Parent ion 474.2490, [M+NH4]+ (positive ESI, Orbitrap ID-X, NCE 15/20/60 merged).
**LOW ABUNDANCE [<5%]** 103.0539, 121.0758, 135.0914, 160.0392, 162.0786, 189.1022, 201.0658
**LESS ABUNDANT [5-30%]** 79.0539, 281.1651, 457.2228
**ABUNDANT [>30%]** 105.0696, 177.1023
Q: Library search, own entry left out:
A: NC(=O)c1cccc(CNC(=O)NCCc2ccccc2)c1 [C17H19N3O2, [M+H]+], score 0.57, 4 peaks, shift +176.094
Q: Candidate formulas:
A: C27H28N4O3 (-2.1 ppm), C24H37FO3S2 (-3.6 ppm), C23H37Cl2F3O (-4.8 ppm); 85 CHNOPSFCl formulas within 5 ppm
Q: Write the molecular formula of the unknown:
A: C27H28N4O3
Q: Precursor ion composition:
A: C27H32N5O3+
Q: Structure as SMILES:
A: N(Cc1cccc(C(=O)NCc2ccc(C)cc2)c1)C(=O)Nc1ccc2c(c1)CCC(=O)N2C
